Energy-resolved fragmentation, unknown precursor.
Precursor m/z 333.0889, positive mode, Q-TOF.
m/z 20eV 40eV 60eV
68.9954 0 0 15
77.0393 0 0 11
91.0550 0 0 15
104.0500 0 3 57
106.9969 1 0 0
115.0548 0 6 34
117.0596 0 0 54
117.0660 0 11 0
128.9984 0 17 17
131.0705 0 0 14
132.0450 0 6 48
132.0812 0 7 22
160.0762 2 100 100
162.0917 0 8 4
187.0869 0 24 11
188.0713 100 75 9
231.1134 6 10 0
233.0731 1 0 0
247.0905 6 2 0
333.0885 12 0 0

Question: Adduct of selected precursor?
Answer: [M+H]+
Question: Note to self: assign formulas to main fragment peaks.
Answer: 187.0869 C11H11N2O+, 160.0762 C10H10NO+, 132.0812 C9H10N+, 128.9984 C3H4F3S+, 115.0548 C9H7+, 104.0500 C7H6N+, 68.9954 CF3+
Question: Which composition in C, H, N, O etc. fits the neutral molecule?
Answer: C14H15F3N2O2S
Question: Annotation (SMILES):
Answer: c1c(C(=O)NCCSC(F)(F)F)cccc1N1CCCC1=O
